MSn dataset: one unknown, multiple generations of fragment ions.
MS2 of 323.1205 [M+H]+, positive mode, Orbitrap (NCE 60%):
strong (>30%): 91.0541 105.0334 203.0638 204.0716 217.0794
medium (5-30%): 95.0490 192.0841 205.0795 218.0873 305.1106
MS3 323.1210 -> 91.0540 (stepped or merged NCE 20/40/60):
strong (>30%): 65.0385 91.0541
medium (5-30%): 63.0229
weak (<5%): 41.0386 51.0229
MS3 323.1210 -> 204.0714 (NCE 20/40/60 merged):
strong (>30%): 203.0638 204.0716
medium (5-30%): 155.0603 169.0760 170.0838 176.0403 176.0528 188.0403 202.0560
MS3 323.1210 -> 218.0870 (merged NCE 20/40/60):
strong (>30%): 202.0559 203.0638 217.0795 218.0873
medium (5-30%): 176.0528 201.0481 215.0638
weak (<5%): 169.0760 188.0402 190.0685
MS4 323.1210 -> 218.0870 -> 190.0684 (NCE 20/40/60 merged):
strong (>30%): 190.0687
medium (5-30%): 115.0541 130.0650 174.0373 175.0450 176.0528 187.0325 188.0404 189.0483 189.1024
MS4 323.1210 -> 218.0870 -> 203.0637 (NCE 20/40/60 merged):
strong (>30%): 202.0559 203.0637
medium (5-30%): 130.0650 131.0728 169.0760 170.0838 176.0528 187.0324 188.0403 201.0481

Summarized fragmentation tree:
C19H19N2OS+ -(C12H12N2OS)-> C7H7+
C19H19N2OS+ -(C8H7O)-> C11H12N2S+
C19H19N2OS+ -(C7H5O)-> C12H14N2S+ -(CH2N)-> C11H12NS+
C19H19N2OS+ -(C7H5O)-> C12H14N2S+ -(CH3)-> C11H11N2S+
1. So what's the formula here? C19H18N2OS
2. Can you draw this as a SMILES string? C(#N)c1c(SCC(=O)c2ccccc2)nc(C)c2c1CCCC2
